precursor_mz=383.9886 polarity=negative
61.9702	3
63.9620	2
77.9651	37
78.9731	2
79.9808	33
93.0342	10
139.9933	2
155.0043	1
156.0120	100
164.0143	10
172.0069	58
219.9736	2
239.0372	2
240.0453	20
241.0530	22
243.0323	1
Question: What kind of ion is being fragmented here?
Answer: [M-H]-
Question: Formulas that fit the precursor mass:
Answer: C14H12ClN3O4S2 (+0.3 ppm), C12H14ClFNO6PS (+1.8 ppm), C14H10Cl2FN5OS (-2.2 ppm), C17H11ClF3NS2 (-3.8 ppm), C8H12F4N3O4PS2 (+4.1 ppm); 85 CHNOPSFCl formulas within 5 ppm
Question: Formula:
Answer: C14H12ClN3O4S2
Question: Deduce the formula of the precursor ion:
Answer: C14H11ClN3O4S2-
Question: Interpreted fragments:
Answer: 156.0120 C6H6NO2S-, 79.9808 H2NO2S-, 77.9651 NO2S-
Question: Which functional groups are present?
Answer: aniline nitrogen, sulfonamide, benzene ring, indole, aryl chloride
Question: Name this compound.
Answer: Indisulam
Question: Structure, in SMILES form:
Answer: NS(=O)(=O)c1ccc(S(=O)(=O)Nc2cccc3c(Cl)c[nH]c23)cc1
Question: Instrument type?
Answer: Orbitrap ID-X
Question: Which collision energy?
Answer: NCE 60%
